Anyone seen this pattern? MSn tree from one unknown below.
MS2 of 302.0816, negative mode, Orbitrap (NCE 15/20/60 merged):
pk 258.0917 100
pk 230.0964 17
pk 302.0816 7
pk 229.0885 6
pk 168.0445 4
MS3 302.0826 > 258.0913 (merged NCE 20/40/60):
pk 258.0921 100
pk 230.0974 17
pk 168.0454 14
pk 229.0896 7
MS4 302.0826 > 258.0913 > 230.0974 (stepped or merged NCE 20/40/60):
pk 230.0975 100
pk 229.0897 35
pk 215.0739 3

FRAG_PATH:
C19H12NO3- -(CO2)-> C18H12NO- -(CO)-> C17H12N-
The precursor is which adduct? [M-H]-. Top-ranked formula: C19H13NO3. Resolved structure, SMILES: Cc1ccc2cc(-c3nc4ccccc4cc3C(=O)O)oc2c1.
